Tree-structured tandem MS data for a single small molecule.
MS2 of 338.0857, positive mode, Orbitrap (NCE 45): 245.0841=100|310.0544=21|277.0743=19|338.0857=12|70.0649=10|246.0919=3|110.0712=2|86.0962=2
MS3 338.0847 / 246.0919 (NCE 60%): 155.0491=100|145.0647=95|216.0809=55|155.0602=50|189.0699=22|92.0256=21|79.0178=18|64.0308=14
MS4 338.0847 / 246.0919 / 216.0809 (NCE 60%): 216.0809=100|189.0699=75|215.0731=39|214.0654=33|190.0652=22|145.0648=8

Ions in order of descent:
C19H16NO3S+, minus C2H4O2S gives C17H12NO+, minus CH2O gives C16H10N+
Adduct: [M+H]+
Formula: C19H15NO3S
Class: Naphthalenes
Name: Ezutromid
Smiles: CCS(=O)(=O)c1ccc2oc(-c3ccc4ccccc4c3)nc2c1
